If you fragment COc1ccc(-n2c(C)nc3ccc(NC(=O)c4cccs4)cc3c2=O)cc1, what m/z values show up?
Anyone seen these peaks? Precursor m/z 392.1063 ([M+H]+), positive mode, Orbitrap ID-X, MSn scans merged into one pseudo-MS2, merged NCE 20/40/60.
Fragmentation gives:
DOMINANT [over 30%]: 77.039 92.026 148.076 392.106
INTERMEDIATE [5 to 30%]: 51.023 95.049 105.045 110.990
